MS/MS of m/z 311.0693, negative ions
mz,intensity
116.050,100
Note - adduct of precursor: [M-H]-
So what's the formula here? C16H13ClN4O
Functional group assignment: amide, benzene ring, aryl chloride
Any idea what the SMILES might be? Cc1ccc(NC(=O)c2n[nH]nc2-c2ccccc2)cc1Cl
Instrument: Orbitrap ID-X
CE: NCE 45%
